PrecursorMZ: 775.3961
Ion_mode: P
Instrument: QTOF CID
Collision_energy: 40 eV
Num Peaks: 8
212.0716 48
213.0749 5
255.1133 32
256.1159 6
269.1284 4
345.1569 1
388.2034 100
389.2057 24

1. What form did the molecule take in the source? [2M+H]+
2. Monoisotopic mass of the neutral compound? 387.1947
3. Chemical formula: C24H25N3O2
4. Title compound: 4-methyl-1-{4-[(4-methylpyridin-2-yl)oxy]benzoyl}-2-phenylpiperazine
5. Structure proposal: Cc1ccnc(Oc2ccc(C(=O)N3CCN(C)CC3c3ccccc3)cc2)c1
